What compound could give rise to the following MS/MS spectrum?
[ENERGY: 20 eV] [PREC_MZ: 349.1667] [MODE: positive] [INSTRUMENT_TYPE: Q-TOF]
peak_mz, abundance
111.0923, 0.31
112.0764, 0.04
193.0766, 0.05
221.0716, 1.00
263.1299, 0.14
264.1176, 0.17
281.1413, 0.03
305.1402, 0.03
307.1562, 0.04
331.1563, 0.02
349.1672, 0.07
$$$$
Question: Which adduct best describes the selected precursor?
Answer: [M+H]+
Question: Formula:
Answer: C20H20N4O2
Question: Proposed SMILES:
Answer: CC1CC(=O)NCCN1C(=O)c1cccc(Nc2ccc(C#N)cc2)c1
Question: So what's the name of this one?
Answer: 4-{[3-(7-methyl-5-oxo-1,4-diazepane-1-carbonyl)phenyl]amino}benzonitrile
